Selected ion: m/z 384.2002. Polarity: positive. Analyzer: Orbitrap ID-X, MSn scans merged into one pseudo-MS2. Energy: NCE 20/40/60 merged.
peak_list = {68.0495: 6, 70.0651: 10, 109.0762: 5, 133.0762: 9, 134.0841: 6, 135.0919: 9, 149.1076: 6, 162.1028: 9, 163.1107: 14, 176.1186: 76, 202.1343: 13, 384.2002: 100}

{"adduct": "[M+H]+", "candidate_formulas": "C18H32F3NS2 (+0.3 ppm), C18H24F3N5O (-1.0 ppm), C15H25F4N5O2 (-4.0 ppm), C18H30ClN5S (+4.9 ppm); 25 CHNOPSFCl formulas within 5 ppm", "formula": "C18H24F3N5O", "fragments": "202.1343 C12H16N3+, 176.1186 C10H14N3+, 162.1028 C9H12N3+, 149.1076 C9H13N2+, 135.0919 C8H11N2+, 133.0762 C8H9N2+, 70.0651 C4H8N+, 68.0495 C4H6N+", "diagnostic_ions": "70.0651 = pyrrolinium (proline/pyrrolidine immonium)", "smiles": "Cc1cc(N2CCN(C3CCN(CC(F)(F)F)C3=O)CC2)nc(C2CC2)n1", "name": "3-[4-(2-cyclopropyl-6-methylpyrimidin-4-yl)piperazin-1-yl]-1-(2,2,2-trifluoroethyl)pyrrolidin-2-one"}
